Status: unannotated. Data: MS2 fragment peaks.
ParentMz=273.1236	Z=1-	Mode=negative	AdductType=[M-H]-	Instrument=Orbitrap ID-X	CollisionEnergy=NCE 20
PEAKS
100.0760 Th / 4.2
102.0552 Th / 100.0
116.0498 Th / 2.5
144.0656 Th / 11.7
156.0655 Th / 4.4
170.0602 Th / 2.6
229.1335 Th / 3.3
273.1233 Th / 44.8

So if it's [M-H]-, the molecule itself is 273.1236 + 1.0073 = 274.1309 Da.
Candidate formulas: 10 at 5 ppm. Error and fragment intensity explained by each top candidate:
C9H19N6O2P +0.6 ppm, 85%
C15H18N2O3 -3.2 ppm, 100%
C7H20ClFN6O2 -4.2 ppm, 86%
The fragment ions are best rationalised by C15H18N2O3 (delta -3.2 ppm, RDBE 8).
What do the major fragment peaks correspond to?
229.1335 C14H17N2O-, loss of carbon dioxide (CO2)
156.0655 C7H10NO3-, loss of C8H7N
144.0656 C6H10NO3-, loss of C9H7N
102.0552 C4H8NO2-, loss of C11H9NO
100.0760 C5H10NO-, loss of C10H7NO2
Structural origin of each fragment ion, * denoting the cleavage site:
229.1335 *C(CC)NC(=O)CCc1c[nH]c2ccccc12
156.0655 *CCC(=O)NC(CC)C(=O)O
144.0656 *CC(=O)NC(CC)C(=O)O
102.0552 *NC(CC)C(=O)O
This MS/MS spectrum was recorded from C(C)C(NC(=O)CCc1c[nH]c2ccccc12)C(=O)O, which has the formula C15H18N2O3.
Class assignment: Carboxylic acids and derivatives / Amino acids, peptides, and analogues
